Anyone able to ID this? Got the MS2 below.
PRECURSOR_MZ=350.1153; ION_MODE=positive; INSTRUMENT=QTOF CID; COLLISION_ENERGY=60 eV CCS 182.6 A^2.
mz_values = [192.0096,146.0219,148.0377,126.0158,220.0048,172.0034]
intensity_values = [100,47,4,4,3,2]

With [M+H]+ as the ion type, we get M = 350.1153 - 1.0073 = 349.1080.
89 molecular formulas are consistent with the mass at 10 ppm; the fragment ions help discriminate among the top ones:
C16H16FN3O5 +1.8 ppm, 100%
C13H21Cl2N5O2 +2.3 ppm, 100%
C14H18F3N3O2S +2.4 ppm, 100%
C12H15N9O2S +3.1 ppm, 100%
Coverage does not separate C14H18F3N3O2S from C16H16FN3O5; the formula is C14H18F3N3O2S (+2.4 ppm, RDBE 6).
Subformula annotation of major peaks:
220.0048 C8H5F3NOS+, loss of C6H14N2O
192.0096 C7H5F3NS+, loss of C7H14N2O2
148.0377 C6H5F3N+, loss of C8H14N2O2S
146.0219 C6H3F3N+, loss of C8H16N2O2S
The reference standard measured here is N-tert-butyl-2-(2-{[5-(trifluoromethyl)pyridin-2-yl]sulfanyl}acetamido)acetamide, C14H18F3N3O2S, CC(C)(C)NC(=O)CNC(=O)CSc1ccc(C(F)(F)F)cn1.
